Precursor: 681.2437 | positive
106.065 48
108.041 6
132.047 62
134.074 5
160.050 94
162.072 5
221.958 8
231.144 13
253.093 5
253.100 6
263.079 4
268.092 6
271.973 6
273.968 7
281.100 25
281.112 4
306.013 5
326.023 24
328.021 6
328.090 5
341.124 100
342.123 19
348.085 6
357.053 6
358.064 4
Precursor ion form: [2M+H]+. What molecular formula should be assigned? C17H16N4O4. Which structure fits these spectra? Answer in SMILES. COC(=O)COc1ccc(NC(=O)c2ccc3c(c2)nnn3C)cc1. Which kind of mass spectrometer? Bruker timsTOF Pro 2. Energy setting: 60 eV. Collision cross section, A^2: 247.2.
